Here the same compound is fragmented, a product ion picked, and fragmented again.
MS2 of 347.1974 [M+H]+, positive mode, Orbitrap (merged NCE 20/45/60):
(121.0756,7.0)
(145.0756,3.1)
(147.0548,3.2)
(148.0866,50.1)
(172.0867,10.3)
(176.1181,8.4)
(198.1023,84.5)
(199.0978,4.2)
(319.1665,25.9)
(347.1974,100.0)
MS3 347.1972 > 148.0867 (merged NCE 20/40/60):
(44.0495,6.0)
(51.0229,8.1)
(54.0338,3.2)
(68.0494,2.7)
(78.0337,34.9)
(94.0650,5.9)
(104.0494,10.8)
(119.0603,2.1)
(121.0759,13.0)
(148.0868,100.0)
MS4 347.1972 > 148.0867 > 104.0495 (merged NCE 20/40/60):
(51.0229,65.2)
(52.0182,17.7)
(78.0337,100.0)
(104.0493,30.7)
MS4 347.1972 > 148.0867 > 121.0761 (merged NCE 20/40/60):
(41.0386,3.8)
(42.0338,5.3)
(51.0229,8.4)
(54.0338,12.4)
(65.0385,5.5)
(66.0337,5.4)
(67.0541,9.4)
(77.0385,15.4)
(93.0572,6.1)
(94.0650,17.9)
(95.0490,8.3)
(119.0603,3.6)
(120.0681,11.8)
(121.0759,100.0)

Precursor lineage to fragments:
C20H23N6+ -(C12H13N3)-> C8H10N3+ -(CH4N2)-> C7H6N+
C20H23N6+ -(C12H13N3)-> C8H10N3+ -(CHN)-> C7H9N2+
FORMULA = C20H22N6
SMILES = c1ccc2nc(N3CCN(c4cc(C5CCC5)ncn4)CC3)cnc2c1
